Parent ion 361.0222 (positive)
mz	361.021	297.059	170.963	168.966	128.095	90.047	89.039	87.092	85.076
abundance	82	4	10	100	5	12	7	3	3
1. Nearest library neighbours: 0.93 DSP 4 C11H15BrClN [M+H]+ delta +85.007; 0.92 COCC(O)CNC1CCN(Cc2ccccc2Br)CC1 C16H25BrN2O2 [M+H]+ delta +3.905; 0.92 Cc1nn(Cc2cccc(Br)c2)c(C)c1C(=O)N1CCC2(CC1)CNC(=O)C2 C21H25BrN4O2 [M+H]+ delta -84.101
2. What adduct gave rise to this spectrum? [M+H]+
3. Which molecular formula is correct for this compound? C13H17BrN2O3S
4. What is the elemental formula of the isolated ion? C13H18BrN2O3S+
5. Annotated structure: NC1CCN(C(=O)CS(=O)(=O)Cc2cccc(Br)c2)C1
6. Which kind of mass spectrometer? Bruker timsTOF Pro 2
7. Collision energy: stepped 20/40/60 eV
8. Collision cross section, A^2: 167.0
